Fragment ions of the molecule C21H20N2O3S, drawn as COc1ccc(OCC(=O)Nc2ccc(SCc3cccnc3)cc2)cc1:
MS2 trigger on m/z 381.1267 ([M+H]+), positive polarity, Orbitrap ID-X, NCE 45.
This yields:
(92.0491;23)[C6H6N+] (93.0569;999)[C6H7N+] (94.0647;33)[C6H8N+] (109.0644;26)[C7H9O+] (124.0212;21)[C6H6NS+] (137.0595;36)[C8H9O2+] (257.0744;169)[C14H13N2OS+]
